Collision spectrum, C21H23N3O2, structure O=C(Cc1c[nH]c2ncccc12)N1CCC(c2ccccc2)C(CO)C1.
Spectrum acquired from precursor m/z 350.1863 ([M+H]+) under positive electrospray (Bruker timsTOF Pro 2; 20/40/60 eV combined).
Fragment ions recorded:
<ms2>
<peak MZ="350.1875" abundance="786" annotation="C21H24N3O2+"/>
<peak MZ="192.1388" abundance="116" annotation="C12H18NO+"/>
<peak MZ="174.1282" abundance="50" annotation="C12H16N+"/>
<peak MZ="159.0556" abundance="131" annotation="C9H7N2O+"/>
<peak MZ="133.0751" abundance="58" annotation="C8H9N2+"/>
<peak MZ="131.0608" abundance="999" annotation="C8H7N2+"/>
<peak MZ="104.0498" abundance="55"/>
<peak MZ="91.0544" abundance="24" annotation="C7H7+"/>
<peak MZ="70.0655" abundance="20" annotation="C4H8N+"/>
</ms2>
CCS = 191.9
